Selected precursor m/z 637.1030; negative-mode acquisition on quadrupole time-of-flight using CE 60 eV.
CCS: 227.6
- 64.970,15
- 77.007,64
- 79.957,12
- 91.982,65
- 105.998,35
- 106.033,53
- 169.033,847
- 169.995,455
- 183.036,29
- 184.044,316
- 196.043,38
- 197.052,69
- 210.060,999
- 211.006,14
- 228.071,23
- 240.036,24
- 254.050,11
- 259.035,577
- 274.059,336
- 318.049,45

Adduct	[2M-H]-
Formula	C12H17NO5S2
Fragments	210.060 C10H12NO2S-; 169.995 C3H8NO3S2-; 169.033 C8H9O2S-
Name	3-[(2-methanesulfinylethyl)sulfamoyl]-2,6-dimethylbenzoic acid
Smiles	Cc1ccc(S(=O)(=O)NCCS(C)=O)c(C)c1C(=O)O
